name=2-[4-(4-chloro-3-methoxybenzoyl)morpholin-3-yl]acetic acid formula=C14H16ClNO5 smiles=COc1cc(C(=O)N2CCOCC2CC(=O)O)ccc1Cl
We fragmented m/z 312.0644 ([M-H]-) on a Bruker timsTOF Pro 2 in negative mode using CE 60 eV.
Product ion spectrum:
masses = [125.988, 130.029, 131.037, 141.011, 158.022, 179.987, 194.001, 196.018]
heights = [73, 53, 24, 51, 22, 53, 100, 18]
label = ["C6H3ClO-", "", "C8H5NO-", "C7H6ClO-", "", "C8H3ClNO2-", "", "C9H7ClNO2-"]
Collision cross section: 169.9
